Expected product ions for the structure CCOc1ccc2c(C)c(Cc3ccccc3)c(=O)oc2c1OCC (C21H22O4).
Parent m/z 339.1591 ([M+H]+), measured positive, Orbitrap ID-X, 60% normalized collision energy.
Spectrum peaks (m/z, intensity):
233.081 (3, C13H13O4+), 205.050 (100), 177.055 (48), 159.044 (19), 149.060 (6), 131.049 (12), 121.065 (12), 115.054 (2), 103.054 (8), 93.070 (13, C7H9+), 91.054 (4, C7H7+)
